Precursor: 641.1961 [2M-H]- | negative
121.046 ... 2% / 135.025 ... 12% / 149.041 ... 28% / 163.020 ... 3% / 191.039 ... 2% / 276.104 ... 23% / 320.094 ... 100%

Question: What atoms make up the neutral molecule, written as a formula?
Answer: C16H16FNO5
Question: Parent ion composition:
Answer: C32H31F2N2O10-
Question: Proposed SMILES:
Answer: O=C(O)CN(C(=O)c1cc2cc(F)ccc2o1)C1CCOCC1
Question: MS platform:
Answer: Bruker timsTOF Pro 2
Question: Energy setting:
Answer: stepped 20/40/60 eV
Question: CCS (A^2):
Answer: 244.3
